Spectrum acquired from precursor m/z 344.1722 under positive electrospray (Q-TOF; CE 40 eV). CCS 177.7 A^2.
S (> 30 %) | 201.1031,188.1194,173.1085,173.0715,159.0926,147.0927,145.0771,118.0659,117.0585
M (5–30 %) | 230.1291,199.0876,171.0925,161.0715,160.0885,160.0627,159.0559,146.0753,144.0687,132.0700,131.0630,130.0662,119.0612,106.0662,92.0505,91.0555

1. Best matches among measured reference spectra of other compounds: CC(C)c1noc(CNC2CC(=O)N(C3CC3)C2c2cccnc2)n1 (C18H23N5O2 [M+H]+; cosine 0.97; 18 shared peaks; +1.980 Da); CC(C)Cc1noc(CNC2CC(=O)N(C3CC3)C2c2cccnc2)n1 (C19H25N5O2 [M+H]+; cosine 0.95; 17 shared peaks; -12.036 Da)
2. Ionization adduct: [M+H]+
3. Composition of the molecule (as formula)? C17H21N5O3
4. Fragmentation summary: 201.1031 C12H13N2O+; 173.1085 C11H13N2+; 173.0715 C10H9N2O+; 159.0926 C10H11N2+; 147.0927 C9H11N2+; 145.0771 C9H9N2+; 118.0659 C8H8N+; 117.0585 C8H7N+
5. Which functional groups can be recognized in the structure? lactam, methoxy, secondary amine, pyridine
6. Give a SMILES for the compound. COCc1noc(CNC2CC(=O)N(C3CC3)C2c2cccnc2)n1
